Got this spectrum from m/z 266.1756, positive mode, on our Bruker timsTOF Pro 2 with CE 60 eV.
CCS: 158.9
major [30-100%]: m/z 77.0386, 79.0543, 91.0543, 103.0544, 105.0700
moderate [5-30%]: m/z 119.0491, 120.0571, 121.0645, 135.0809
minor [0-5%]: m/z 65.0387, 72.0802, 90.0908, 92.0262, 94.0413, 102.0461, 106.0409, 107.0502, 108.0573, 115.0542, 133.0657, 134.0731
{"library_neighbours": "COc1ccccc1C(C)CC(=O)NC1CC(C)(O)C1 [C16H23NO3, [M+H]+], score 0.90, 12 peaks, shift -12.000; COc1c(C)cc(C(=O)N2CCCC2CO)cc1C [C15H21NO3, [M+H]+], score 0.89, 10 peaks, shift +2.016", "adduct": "[M+H]+", "formula": "C15H23NO3", "precursor_ion": "C15H24NO3+", "fragments": "135.0809 C9H11O+, 121.0645 C8H9O+, 120.0571 C8H8O+, 105.0700 C8H9+, 103.0544 C8H7+, 91.0543 C7H7+, 79.0543 C6H7+, 77.0386 C6H5+", "groups": "amide; alcohol; methoxy; benzene ring", "smiles": "CCC(CO)NC(=O)CC(C)c1cccc(OC)c1"}
